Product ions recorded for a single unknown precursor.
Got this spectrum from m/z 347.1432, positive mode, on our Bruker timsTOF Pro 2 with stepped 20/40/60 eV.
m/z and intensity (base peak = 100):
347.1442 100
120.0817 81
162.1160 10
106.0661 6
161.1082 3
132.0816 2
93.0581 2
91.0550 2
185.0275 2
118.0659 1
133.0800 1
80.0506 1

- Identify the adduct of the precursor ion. [M+H]+
- Monoisotopic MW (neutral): 346.1351
- Any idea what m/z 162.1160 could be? C10H14N2+
- What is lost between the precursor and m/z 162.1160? C8H9O3S
- Anyone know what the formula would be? C18H22N2O3S
- Unsaturation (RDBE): 9
- Groups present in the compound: methoxy, sulfonamide, benzene ring, pyridine, piperidine
- Structural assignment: COc1ccc(C)cc1S(=O)(=O)N1CCC(c2ccncc2)CC1
